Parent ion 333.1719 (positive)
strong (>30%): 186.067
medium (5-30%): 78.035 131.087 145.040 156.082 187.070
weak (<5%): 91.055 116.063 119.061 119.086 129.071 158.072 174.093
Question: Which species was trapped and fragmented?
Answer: [M+H]+
Question: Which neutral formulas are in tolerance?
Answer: C20H20N4O (+2.7 ppm), C12H24F4N4S (-3.5 ppm), C10H18F2N10O (+3.9 ppm); 42 CHNOPSFCl formulas within 10 ppm
Question: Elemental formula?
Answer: C20H20N4O
Question: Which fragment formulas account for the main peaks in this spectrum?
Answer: 186.067 C10H8N3O+; 145.040 C8H5N2O+; 131.087 C10H11+
Question: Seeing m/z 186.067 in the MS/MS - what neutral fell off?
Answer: C10H13N
Question: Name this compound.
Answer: 5-methyl-2-[5-methyl-1-(pyridin-2-yl)-1H-pyrazole-4-carbonyl]-1,2,3,4-tetrahydroisoquinoline
Question: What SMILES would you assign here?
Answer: C1c2cccc(C)c2CCN1C(=O)c1cnn(-c2ccccn2)c1C
Question: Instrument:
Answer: Bruker timsTOF Pro 2
Question: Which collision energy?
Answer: 40 eV
Question: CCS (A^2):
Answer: 183.8
